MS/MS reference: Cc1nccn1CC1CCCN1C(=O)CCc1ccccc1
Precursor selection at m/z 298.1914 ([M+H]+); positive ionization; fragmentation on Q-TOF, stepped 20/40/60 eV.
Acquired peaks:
84.081 : 12, 91.054 : 14, 105.070 : 6, 216.140 : 100, 298.192 : 13
